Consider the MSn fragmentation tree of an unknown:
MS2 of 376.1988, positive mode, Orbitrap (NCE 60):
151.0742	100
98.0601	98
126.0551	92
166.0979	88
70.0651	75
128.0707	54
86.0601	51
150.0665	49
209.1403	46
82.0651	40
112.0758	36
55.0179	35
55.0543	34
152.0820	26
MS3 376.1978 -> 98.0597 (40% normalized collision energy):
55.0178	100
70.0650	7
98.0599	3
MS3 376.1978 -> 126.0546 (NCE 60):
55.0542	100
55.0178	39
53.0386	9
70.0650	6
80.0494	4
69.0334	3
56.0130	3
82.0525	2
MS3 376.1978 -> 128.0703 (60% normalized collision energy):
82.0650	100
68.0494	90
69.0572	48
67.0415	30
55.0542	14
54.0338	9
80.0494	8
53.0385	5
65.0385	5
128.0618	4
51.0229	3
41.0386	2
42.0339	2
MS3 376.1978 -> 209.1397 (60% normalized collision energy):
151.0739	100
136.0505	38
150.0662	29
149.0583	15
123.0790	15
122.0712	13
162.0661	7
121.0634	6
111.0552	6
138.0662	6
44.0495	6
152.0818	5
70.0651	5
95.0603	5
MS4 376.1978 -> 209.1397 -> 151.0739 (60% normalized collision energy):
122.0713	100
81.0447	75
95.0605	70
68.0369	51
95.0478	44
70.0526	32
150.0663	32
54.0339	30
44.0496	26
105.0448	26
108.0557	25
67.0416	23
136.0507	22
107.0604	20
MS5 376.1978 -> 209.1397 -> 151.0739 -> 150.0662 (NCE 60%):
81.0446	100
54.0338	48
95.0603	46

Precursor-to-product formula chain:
C18H26N5O4+ -(C13H18N4O3)-> C5H8NO+
C18H26N5O4+ -(C12H18N4O2)-> C6H8NO2+
C18H26N5O4+ -(C12H16N4O2)-> C6H10NO2+
C18H26N5O4+ -(C8H9NO3)-> C10H17N4O+ -(C3H8N)-> C7H9N3O+ -(H)-> C7H8N3O+
Question: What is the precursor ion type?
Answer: [M+H]+
Question: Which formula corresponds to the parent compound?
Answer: C18H25N5O4
Question: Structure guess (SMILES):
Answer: COc1ccc(NC(=O)C2CCNC(=O)C2)c(N2CCN(C(C)=O)CC2)n1
